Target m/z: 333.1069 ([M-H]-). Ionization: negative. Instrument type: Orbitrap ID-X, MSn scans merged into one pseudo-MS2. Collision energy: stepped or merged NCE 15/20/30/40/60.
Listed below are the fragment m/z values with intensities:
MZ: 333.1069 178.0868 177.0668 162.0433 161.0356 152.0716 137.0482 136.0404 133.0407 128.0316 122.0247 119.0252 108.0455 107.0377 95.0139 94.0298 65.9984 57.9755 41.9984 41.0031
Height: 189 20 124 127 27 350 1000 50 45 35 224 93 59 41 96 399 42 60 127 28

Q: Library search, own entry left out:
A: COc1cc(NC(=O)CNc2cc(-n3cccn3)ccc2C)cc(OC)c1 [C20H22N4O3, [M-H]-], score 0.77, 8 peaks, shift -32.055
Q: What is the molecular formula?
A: C17H19FN2O2S
Q: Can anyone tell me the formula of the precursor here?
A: C17H18FN2O2S-
Q: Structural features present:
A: methoxy; aniline nitrogen; benzene ring; aryl fluoride
Q: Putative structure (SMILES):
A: COc1cc(NC(=S)NCCc2ccc(F)cc2)cc(OC)c1
